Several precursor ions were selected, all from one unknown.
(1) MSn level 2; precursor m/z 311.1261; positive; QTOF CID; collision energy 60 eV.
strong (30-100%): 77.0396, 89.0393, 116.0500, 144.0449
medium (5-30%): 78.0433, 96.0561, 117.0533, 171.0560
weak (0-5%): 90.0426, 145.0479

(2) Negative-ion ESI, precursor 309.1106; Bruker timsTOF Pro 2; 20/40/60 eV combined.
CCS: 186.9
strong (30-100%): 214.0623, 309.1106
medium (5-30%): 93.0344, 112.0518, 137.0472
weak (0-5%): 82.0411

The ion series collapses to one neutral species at 310.1188 from 311.1261 as [M+H]+, 310.1179 from 309.1106 as [M-H]-.
Formula: C15H14N6O2
Fragments: from the [M+H]+ precursor, 171.0560 C10H7N2O+, 96.0561 C4H6N3+, 77.0396 C6H5+
Smiles: Cc1n[nH]c(CNC(=O)c2cnc(Oc3ccccc3)cn2)n1
